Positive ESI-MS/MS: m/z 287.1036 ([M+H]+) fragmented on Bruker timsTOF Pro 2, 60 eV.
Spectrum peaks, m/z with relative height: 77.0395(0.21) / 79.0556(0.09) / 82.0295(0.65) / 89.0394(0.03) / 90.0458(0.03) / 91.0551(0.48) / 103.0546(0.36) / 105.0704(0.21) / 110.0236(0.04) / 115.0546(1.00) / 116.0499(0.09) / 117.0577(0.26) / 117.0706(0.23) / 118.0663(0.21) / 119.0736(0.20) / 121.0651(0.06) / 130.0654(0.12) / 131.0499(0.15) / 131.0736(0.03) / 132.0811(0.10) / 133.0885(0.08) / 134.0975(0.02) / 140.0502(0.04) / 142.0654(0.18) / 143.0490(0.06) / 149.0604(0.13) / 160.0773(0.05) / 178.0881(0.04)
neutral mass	286.0954
formula	C15H14N2O4
groups	carboxylic acid, amide, benzene ring
smiles	O=C(O)c1ccc2c(c1)CN(C(=O)Cc1ccon1)CC2
